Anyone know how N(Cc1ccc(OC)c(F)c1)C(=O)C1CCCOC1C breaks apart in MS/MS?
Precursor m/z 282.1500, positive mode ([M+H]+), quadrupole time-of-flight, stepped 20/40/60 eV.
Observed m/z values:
ABUNDANT (over 30%):
139.056 [C8H8FO+]
LESS ABUNDANT (5 to 30%):
77.039
LOW ABUNDANCE (up to 5%):
96.038 [C6H5F+]; 99.081 [C6H11O+]; 105.034; 109.045 [C7H6F+]; 127.076 [C7H11O2+]
